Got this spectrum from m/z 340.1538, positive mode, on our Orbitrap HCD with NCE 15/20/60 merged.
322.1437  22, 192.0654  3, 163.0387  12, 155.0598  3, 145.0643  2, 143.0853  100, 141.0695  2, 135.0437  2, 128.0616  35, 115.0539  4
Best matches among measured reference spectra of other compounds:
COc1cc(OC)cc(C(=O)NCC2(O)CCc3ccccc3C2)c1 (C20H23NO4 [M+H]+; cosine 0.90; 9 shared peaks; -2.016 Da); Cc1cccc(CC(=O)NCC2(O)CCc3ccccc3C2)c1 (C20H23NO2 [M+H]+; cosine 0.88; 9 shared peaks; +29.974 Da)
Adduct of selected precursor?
[M+H]+
Assigned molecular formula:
C20H21NO4
Fragment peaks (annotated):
322.1437 C20H20NO3+, 143.0853 C11H11+, 128.0616 C10H8+
List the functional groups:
ester; amide; alcohol; methoxy; benzene ring
Candidate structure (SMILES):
COC(=O)c1ccc(C(=O)NCC2(O)CCc3ccccc3C2)cc1
